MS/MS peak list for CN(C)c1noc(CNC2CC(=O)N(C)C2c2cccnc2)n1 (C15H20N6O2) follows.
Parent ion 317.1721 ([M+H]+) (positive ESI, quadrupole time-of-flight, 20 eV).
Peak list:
dominant (>30%): 175.0872, 204.1138, 317.1726
intermediate (5-30%): 114.0673, 143.0936, 147.0926
minor (<5%): 162.1032, 173.0715
